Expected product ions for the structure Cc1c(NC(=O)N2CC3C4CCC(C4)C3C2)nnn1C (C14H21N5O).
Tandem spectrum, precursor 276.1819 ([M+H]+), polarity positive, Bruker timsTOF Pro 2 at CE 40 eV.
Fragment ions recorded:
> 30 %	139.0621 [C5H7N4O+]	138.1286 [C9H16N+]
5–30 %	93.0703 [C7H9+]	121.1017 [C9H13+]	164.1078 [C10H14NO+]	79.0544 [C6H7+]	205.1709	136.1129 [C9H14N+]	77.0391 [C6H5+]	91.0547 [C7H7+]
≤ 5 %	107.0859 [C8H11+]	119.0862 [C9H11+]	111.0557 [C5H7N2O+]	83.0605 [C4H7N2+]	82.0286
Ion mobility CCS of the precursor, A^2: 168.1
